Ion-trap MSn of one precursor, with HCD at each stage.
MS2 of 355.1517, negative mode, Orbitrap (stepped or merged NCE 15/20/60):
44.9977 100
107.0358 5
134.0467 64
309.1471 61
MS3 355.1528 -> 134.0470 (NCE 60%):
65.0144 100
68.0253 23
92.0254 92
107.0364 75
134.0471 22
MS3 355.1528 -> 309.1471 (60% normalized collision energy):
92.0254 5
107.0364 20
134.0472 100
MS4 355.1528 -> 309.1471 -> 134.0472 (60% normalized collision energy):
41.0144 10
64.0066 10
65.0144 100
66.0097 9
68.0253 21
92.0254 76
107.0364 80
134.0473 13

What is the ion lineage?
C17H19N6O3- -(C12H15NO3)-> C5H4N5-
C17H19N6O3- -(CH2O2)-> C16H17N6O- -(C11H13NO)-> C5H4N5-
1. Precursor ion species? [M+HCOO]-
2. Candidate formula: C16H18N6O
3. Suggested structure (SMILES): CC(NC(=O)CCn1cnc2c(N)ncnc21)c1ccccc1
